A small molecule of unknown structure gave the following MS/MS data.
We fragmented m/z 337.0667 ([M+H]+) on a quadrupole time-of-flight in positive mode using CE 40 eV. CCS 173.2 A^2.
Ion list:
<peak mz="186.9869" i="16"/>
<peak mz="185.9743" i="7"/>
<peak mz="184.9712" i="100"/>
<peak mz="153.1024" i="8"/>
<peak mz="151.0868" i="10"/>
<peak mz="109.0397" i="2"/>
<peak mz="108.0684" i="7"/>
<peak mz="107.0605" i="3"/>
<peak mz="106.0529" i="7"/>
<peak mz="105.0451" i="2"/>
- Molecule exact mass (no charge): 336.0586
- Molecular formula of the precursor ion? C14H18BrN4O+
- Which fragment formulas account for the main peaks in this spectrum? 186.9869 C6H8BrN2+; 184.9712 C6H6BrN2+; 153.1024 C8H13N2O+; 151.0868 C8H11N2O+; 106.0529 C6H6N2+
- Determine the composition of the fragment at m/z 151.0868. C8H11N2O+
- For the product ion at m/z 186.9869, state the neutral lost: C8H10N2O
- Predicted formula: C14H17BrN4O
- Total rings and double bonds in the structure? 8
- Annotated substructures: aniline nitrogen, pyridine, pyrazole, aryl bromide
- Compound: rac-5-bromo-N-{[(2R,3S)-2-(1-methyl-1H-pyrazol-4-yl)oxolan-3-yl]methyl}pyridin-3-amine
- Report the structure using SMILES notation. Cn1cc(C2OCCC2CNc2cncc(Br)c2)cn1
